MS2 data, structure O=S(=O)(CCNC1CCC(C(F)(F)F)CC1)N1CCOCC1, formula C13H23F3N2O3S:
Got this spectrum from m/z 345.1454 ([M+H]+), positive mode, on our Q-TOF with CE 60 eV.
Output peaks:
70.0658:15 85.0446:8 86.0606:12 88.0763:80 91.0550:34 95.0294:16 103.0366:13 108.0122:47 109.0457:68 111.0613:100 131.0678:68 180.1009:15
Collision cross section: 177.9
